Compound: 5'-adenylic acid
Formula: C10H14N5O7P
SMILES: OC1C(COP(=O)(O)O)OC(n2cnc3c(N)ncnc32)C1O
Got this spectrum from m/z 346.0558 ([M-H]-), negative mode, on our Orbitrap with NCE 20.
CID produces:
{"mass_to_charge": [78.9584, 96.9690, 134.0467, 150.9794, 211.0003, 346.0546],
 "height": [73, 25, 3, 4, 10, 100]}
